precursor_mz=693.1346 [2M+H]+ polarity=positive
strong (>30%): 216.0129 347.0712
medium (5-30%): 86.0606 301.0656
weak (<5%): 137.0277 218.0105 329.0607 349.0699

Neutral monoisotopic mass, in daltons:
346.0635
Chemical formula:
C13H15FN2O6S
SMILES:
CS(=O)(=O)Nc1cc(C(=O)N2CCOCC2C(=O)O)ccc1F
Instrument:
Bruker timsTOF Pro 2
Energy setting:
stepped 20/40/60 eV
CCS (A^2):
235.5
